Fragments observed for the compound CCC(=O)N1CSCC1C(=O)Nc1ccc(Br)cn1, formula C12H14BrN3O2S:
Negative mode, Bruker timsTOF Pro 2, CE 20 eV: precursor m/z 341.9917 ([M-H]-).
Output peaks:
# faint
170.0264
# moderate
296.0068
# intense
170.9565 239.9776 285.9662 341.9916
CCS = 170.6
